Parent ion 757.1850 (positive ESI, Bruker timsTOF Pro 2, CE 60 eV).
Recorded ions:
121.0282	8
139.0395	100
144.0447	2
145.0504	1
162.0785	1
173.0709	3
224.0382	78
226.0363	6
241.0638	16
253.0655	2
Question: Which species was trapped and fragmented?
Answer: [2M+H]+
Question: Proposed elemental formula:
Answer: C17H18N2O6S
Question: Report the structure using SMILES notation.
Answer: Cc1oc(CNC(=O)c2ccc3c(c2)CCN3S(C)(=O)=O)cc1C(=O)O
